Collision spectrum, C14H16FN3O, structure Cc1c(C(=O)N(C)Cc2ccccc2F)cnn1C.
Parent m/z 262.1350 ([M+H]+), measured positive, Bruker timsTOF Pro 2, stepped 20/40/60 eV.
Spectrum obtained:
TALL | 109.045 [C7H6F+],123.056 [C6H7N2O+]
MEDIUM | 83.029,262.136 [C14H17FN3O+]
SHORT | 89.039 [C7H5+],136.087 [C7H10N3+],205.114
